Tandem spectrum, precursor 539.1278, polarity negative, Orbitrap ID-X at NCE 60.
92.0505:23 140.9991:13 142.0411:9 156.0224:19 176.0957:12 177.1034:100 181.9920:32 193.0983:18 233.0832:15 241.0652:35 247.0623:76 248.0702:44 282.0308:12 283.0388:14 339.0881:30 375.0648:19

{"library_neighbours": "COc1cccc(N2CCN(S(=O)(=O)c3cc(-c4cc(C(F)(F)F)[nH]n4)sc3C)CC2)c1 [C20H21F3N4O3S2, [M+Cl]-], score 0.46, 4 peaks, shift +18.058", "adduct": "[M-H]-", "neutral_mass": "540.1347", "formula": "C25H25ClN6O4S", "fragments": "247.0623 C14H7N4O-, 241.0652 C10H13N2O3S-, 177.1034 C10H13N2O-", "class": "Carboxylic acids and derivatives / Amino acids, peptides, and analogues", "smiles": "COc1ccc(Cl)c(Nc2nc3ccccc3nc2NS(=O)(=O)c2cccc(NC(=O)C(C)(C)N)c2)c1", "name": "Pilaralisib"}
